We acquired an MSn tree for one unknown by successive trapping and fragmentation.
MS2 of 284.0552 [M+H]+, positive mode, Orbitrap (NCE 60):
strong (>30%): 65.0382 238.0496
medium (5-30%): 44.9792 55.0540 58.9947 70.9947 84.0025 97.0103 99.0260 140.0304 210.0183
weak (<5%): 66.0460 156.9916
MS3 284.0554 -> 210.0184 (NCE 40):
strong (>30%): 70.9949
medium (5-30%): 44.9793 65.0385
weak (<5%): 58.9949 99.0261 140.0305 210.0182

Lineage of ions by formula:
C13H12F2NO2S+ -(C3H6O2)-> C10H6F2NS+
- what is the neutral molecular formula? C13H11F2NO2S
- Proposed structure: CC(C)(C(=O)O)c1csc(-c2c(F)cccc2F)n1
